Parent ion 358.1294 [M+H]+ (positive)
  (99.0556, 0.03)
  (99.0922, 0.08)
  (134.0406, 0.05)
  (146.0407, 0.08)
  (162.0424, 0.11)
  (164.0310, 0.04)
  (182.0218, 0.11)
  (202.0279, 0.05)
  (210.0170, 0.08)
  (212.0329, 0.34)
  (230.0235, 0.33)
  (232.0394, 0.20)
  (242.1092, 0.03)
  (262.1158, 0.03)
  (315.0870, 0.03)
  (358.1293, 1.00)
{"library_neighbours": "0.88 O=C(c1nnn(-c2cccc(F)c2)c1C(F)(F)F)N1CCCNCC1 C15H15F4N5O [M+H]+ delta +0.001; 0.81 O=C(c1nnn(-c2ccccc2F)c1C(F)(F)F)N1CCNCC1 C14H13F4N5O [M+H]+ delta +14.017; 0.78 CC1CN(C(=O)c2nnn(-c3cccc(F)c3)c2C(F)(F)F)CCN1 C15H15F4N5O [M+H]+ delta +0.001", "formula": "C15H15F4N5O", "precursor_ion": "C15H16F4N5O+", "fragments": "315.0870 C13H11F4N4O+; 99.0922 C5H11N2+", "rdbe": "9", "name": "1-[1-(2-fluorophenyl)-5-(trifluoromethyl)-1H-1,2,3-triazole-4-carbonyl]-1,4-diazepane", "smiles": "O=C(c1nnn(-c2ccccc2F)c1C(F)(F)F)N1CCCNCC1", "instrument": "Bruker timsTOF Pro 2", "collision_energy": "20/40/60 eV combined", "ccs": "177.6"}
